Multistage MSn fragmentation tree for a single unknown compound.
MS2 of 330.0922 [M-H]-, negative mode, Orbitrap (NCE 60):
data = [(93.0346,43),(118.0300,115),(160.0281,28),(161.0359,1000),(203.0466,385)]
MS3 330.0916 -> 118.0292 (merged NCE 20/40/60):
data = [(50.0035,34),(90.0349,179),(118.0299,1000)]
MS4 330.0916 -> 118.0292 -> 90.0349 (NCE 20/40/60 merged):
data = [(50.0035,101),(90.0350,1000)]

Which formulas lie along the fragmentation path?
C16H16N3O3S- -(C9H12N2O2S)-> C7H4NO- -(CO)-> C6H4N-
Identify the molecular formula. C16H17N3O3S. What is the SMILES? CC(=O)Oc1cccc(C(=O)Nc2nnc(C3CCCC3)s2)c1. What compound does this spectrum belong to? 3-[(5-cyclopentyl-1,3,4-thiadiazol-2-yl)carbamoyl]phenyl acetate.
